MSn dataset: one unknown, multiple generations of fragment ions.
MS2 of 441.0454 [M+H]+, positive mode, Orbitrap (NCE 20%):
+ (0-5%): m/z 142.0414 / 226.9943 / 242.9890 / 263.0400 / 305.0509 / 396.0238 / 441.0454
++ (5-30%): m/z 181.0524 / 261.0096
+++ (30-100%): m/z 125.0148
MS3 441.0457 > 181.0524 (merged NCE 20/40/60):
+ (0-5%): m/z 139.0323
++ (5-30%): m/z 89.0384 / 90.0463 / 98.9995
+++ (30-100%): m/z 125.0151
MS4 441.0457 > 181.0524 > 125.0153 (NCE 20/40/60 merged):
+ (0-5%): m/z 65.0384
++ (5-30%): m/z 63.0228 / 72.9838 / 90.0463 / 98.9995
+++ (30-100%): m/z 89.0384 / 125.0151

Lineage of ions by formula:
C17H18ClN4O4S2+ -(C8H8N2O4S2)-> C9H10ClN2+ -(C2H4N2)-> C7H6Cl+
{"formula": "C17H17ClN4O4S2", "smiles": "Cc1nc(-c2cc(S(=O)(=O)NCC(=O)NCc3ccccc3Cl)c(C)s2)no1", "name": "N-[(2-CHLOROPHENYL)METHYL]-2-[2-METHYL-5-(5-METHYL-1,2,4-OXADIAZOL-3-YL)THIOPHENE-3-SULFONAMIDO]ACETAMIDE"}
